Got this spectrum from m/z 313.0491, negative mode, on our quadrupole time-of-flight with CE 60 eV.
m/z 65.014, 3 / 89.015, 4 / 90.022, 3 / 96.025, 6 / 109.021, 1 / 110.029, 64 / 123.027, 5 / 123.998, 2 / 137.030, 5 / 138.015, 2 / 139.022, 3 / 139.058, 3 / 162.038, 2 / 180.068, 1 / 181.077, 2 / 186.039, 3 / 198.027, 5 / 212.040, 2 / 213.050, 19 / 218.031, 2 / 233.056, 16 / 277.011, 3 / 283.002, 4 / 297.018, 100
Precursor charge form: [M-H]-
Neutral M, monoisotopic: 314.0559
Formula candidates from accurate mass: C13H12F6S (0.0 ppm), C13H15FN2O2S2 (+1.5 ppm), C10H16F2N2O3S2 (-2.1 ppm), C7H15ClF4N4OS (-8.7 ppm), C11H14F4N2S2 (+9.3 ppm); 78 CHNOPSFCl formulas within 10 ppm
Assigned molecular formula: C13H15FN2O2S2
Fragment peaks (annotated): 297.018 C12H10FN2O2S2-, 283.002 C11H8FN2O2S2-, 123.027 C7H7S-, 96.025 C5H3FN-, 89.015 C5HN2-
What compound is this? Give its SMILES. CC(C)(C)c1ccc(S(=O)(=O)Nc2ccncc2F)s1
